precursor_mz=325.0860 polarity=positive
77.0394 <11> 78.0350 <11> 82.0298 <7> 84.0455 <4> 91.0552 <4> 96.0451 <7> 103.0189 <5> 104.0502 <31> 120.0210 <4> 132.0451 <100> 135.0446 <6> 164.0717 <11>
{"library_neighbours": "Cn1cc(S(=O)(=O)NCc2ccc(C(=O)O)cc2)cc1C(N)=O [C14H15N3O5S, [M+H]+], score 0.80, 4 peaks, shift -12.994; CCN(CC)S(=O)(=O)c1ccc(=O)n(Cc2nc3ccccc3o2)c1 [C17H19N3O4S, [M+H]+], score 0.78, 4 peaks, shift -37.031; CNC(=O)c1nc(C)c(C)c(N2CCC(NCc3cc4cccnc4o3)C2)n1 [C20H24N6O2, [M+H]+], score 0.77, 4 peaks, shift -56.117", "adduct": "[M+H]+", "candidate_formulas": "C13H14FN4O3P (-0.1 ppm), C14H16N2O5S (+2.3 ppm), C11H17F5O3S (-9.7 ppm); 87 CHNOPSFCl formulas within 10 ppm", "formula": "C14H16N2O5S", "fragments": "164.0717 C9H10NO2+, 132.0451 C8H6NO+, 104.0502 C7H6N+, 78.0350 C5H4N+, 77.0394 C6H5+", "smiles": "c1cc(N(Cc2cc(C)no2)S(C)(=O)=O)ccc1C(=O)OC", "name": "methyl 4-{N-[(3-methyl-1,2-oxazol-5-yl)methyl]methanesulfonamido}benzoate", "instrument": "Bruker timsTOF Pro 2", "collision_energy": "60 eV", "ccs": "179.9"}
